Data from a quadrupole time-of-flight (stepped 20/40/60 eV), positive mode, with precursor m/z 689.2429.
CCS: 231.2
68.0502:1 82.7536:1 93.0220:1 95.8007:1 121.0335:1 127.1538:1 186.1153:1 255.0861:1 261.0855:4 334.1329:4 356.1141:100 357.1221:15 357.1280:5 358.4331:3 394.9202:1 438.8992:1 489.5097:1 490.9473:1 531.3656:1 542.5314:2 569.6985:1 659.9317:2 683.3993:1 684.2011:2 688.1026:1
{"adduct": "[2M+Na]+", "neutral_mass": "333.1259", "formula": "C15H19N5O2S", "smiles": "CN(C)C(=O)C1CCCN1C(=O)c1csc(-c2cnn(C)c2)n1"}
